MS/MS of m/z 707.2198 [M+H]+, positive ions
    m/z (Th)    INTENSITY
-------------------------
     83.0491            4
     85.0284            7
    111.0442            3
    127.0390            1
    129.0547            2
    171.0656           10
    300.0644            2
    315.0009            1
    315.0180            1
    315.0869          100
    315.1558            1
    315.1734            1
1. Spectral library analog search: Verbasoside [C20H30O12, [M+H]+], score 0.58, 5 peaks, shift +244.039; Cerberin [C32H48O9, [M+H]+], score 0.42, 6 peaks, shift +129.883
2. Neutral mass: 706.2109
3. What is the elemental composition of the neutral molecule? C33H38O17
4. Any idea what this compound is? Isolinariinn C
5. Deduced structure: COc1ccc(-c2cc(=O)c3c(O)c(OC)c(OC4OC(COC5OC(C)C(O)C(OC(C)=O)C5OC(C)=O)C(O)C(O)C4O)cc3o2)cc1
6. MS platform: Orbitrap ID-X
7. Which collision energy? 30% (normalized)
